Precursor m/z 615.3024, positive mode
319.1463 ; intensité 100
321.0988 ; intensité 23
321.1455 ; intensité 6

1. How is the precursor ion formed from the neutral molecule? [2M+Na]+
2. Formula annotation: C15H24N2O2S
3. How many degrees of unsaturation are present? 5
4. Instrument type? Bruker timsTOF Pro 2
5. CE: 40 eV
6. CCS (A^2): 248.1
